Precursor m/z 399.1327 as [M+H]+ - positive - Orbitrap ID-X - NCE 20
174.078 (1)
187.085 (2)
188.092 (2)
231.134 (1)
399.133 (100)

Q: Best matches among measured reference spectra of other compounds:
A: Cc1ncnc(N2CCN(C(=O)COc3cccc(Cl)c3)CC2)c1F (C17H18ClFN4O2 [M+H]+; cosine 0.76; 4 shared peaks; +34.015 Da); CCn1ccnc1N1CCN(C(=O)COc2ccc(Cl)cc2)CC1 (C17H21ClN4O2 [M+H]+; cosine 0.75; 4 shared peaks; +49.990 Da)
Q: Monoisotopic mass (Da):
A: 398.1258
Q: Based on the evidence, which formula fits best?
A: C19H19ClN6O2
Q: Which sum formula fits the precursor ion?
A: C19H20ClN6O2+
Q: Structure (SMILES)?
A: O=C(COc1ccc(Cl)cc1)N1CCN(c2cc(-n3cccn3)ncn2)CC1
